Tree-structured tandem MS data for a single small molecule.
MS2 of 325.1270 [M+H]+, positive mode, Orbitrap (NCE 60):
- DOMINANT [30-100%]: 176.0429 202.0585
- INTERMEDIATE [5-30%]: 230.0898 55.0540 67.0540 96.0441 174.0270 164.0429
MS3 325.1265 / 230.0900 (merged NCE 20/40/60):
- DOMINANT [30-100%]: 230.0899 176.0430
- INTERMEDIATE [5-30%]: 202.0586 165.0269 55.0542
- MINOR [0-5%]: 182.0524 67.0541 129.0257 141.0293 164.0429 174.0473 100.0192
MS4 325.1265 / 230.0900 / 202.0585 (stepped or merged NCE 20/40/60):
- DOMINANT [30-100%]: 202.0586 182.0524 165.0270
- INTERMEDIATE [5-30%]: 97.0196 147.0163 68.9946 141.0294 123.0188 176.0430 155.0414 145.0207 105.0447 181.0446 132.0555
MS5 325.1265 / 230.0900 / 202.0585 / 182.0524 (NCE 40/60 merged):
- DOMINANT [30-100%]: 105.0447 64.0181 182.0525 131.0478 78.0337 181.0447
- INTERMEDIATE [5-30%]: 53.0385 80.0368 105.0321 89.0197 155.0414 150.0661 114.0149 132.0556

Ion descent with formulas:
C15H16F3N4O+, minus C5H5NO gives C10H11F3N3+, minus C2H4 gives C8H7F3N3+, minus FH gives C8H6F2N3+
FORMULA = C15H15F3N4O
SMILES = FC(F)(F)c1ccnc(N2CCC(COc3ccccn3)C2)n1
